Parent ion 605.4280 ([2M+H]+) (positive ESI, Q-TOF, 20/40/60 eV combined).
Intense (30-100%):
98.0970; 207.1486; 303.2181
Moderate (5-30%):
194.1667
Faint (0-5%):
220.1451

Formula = C17H26N4O
Fragments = 303.2181 C17H27N4O+, 207.1486 C12H19N2O+, 98.0970 C6H12N+
Groups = urea; pyrazole
Smiles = Cc1n[nH]c(C)c1C1CCCCCN1C(=O)NC1CC=CC1
